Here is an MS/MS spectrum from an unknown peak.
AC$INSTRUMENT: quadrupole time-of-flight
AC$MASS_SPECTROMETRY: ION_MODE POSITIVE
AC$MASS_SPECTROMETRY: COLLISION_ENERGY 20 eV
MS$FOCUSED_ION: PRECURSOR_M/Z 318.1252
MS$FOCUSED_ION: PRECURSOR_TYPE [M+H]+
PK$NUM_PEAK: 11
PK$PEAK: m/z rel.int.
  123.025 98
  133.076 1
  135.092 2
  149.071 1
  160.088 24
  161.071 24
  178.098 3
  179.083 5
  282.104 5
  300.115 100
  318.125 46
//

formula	C16H16FN3O3
smiles	O=C(O)c1cn[nH]c1C1CCCCN1C(=O)c1ccccc1F
